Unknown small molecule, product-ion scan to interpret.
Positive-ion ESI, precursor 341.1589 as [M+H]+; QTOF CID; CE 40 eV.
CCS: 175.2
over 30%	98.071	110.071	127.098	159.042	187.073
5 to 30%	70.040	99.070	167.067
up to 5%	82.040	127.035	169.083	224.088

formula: C16H19F3N4O
smiles: CCn1cnnc1CNC(=O)C(C)(C)c1cccc(C(F)(F)F)c1
